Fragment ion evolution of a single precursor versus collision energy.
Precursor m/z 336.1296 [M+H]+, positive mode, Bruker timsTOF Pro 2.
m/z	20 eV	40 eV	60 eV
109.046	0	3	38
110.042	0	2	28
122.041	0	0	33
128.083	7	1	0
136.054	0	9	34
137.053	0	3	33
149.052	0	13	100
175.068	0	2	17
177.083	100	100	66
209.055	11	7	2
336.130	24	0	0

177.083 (C10H10FN2+) dominates at low energy and 149.052 (C8H6FN2+) at high energy.
fragments: 209.055 C10H10FN2S+, 177.083 C10H10FN2+, 175.068 C10H8FN2+, 149.052 C8H6FN2+, 109.046 C7H6F+
formula: C15H18FN5OS
smiles: CCn1c(CSc2nncn2CCOC)nc2cc(F)ccc21
name: 1-ethyl-5-fluoro-2-({[4-(2-methoxyethyl)-4H-1,2,4-triazol-3-yl]sulfanyl}methyl)-1H-1,3-benzodiazole
